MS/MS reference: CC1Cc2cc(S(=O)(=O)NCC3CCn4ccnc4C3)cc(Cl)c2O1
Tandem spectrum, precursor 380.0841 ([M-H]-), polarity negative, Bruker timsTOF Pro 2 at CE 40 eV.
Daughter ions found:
246.001 100 C9H9ClNO3S-
380.086 67 C17H19ClN3O3S-
167.027 26 C9H8ClO-
230.990 24 C9H8ClO3S-
210.023 17 C9H8NO3S-
212.050 16 C8H10N3O2S-
121.077 12 C7H9N2-
131.051 7 C9H7O-
166.019 6
317.098 4 C16H17N2O3S-
185.039 3 C7H9N2O2S-
133.065 3 C9H9O-
253.136 3
148.052 3
182.013 3
148.088 2 C8H10N3-
229.981 2
344.107 2 C17H18N3O3S-
146.061 2
CCS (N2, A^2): 193.7
